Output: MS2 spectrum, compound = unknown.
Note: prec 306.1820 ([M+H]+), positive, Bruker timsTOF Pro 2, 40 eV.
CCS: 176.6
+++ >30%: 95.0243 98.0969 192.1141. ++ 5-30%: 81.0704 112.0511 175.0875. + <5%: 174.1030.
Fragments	192.1141 C10H14N3O+, 98.0969 C6H12N+, 95.0243 C4H3N2O+
Formula	C16H23N3O3
Rdbe	7
Smiles	O=C(NC1(C(=O)O)CCCCC1)c1ccnn1CC1CCC1
